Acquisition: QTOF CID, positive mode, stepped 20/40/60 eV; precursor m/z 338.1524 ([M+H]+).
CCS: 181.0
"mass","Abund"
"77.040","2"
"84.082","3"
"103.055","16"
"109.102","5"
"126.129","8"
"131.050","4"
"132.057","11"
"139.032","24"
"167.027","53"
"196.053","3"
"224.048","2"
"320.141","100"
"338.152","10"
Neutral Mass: 337.1445
Formula: C18H24ClNO3
Diagnostic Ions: 84.082 = tetrahydropyridinium (piperidine type), 77.040 = phenyl
Smiles: O1CCC(C(=O)N2CCC(O)(CCC)CC2)c2cc(Cl)ccc21
